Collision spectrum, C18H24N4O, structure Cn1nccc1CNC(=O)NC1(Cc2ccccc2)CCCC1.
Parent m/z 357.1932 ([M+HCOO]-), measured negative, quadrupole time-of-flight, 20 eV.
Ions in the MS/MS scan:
108.052 10
153.079 79
311.189 100
357.192 8
CCS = 185.1
